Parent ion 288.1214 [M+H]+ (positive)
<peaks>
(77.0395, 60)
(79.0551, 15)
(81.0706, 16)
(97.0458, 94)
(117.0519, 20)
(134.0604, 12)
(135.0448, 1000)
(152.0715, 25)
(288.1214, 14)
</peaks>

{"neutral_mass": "287.1133", "candidate_formulas": "C14H16F3NO2 (+2.8 ppm), C8H21N3O6S (-3.4 ppm), C12H21N3OS2 (+5.3 ppm), C11H23ClFNO2S (+6.7 ppm), C10H23Cl2N3O2 (-9.1 ppm); 32 CHNOPSFCl formulas within 10 ppm", "formula": "C14H16F3NO2", "fragments": "135.0448 C8H7O2+", "rdbe": "6", "smiles": "O=C(NCC1(C(F)(F)F)CCC1)c1occ2c1CCC2", "instrument": "Bruker timsTOF Pro 2", "collision_energy": "40 eV", "ccs": "160.1"}
